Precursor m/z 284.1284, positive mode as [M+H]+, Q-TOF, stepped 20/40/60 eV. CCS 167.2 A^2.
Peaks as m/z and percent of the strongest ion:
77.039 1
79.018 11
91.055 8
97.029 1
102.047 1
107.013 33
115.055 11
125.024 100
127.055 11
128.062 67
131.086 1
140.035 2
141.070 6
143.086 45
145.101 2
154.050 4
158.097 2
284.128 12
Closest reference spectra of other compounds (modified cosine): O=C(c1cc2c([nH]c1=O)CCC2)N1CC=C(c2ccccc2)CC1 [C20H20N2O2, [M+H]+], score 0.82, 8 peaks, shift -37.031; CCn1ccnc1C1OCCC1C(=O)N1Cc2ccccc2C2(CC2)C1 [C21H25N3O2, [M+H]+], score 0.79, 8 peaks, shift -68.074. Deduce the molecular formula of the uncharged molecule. C17H17NO3. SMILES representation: O=C(O)c1coc(CN2CC3CC2(c2ccccc2)C3)c1. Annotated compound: 5-({1-phenyl-2-azabicyclo[2.1.1]hexan-2-yl}methyl)furan-3-carboxylic acid.
